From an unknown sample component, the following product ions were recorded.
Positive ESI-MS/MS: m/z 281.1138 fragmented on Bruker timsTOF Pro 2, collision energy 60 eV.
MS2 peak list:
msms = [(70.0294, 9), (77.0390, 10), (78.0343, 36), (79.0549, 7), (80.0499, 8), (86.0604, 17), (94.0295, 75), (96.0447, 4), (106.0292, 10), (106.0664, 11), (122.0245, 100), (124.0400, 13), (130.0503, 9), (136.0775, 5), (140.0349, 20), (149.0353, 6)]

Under [M+H]+, neutral M equals 281.1138 - 1.0073 = 280.1065 Da.
For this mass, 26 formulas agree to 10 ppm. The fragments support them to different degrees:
C13H16N2O5 +2.1 ppm, 100%
C11H13FN6O2 -6.7 ppm, 100%
C12H17N4O2P -8.5 ppm, 100%
Parsimony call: C13H16N2O5 (+2.1 ppm, RDBE 7) beats C11H13FN6O2, which covers the fragments equally but needs more heteroatom kinds.
My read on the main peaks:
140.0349 C6H6NO3+, loss of C7H11NO2
124.0400 C6H6NO2+, loss of C7H11NO3
122.0245 C6H4NO2+, loss of C7H13NO3
106.0664 C7H8N+, loss of C6H9NO5
94.0295 C5H4NO+, loss of C8H13NO4
86.0604 C4H8NO+, loss of C9H9NO4
78.0343 C5H4N+, loss of C8H13NO5
Here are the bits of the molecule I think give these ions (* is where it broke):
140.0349 *C(=O)C1COCCN1C(*)=O
124.0400 *Oc1ccc(C(*)=O)cn1
122.0245 *Oc1ccc(C(*)=O)cn1
94.0295 *Oc1ccc(*)cn1
The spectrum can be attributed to 4-(6-ethoxypyridine-3-carbonyl)morpholine-3-carboxylic acid, C13H16N2O5, CCOc1ccc(C(=O)N2CCOCC2C(=O)O)cn1.
